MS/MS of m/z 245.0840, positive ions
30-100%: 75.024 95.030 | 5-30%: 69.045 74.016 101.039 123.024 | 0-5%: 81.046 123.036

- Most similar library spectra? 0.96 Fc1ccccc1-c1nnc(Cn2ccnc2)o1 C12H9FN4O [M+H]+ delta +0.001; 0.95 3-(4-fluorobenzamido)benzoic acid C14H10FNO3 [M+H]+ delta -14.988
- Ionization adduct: [M+H]+
- Write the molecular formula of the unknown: C12H9FN4O
- The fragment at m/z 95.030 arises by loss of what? C6H6N4O
- Compound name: 2-(3-fluorophenyl)-5-[(1H-imidazol-1-yl)methyl]-1,3,4-oxadiazole
- Output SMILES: Fc1cccc(-c2nnc(Cn3ccnc3)o2)c1
- Instrument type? Bruker timsTOF Pro 2
- Which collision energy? 60 eV
- CCS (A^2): 160.8
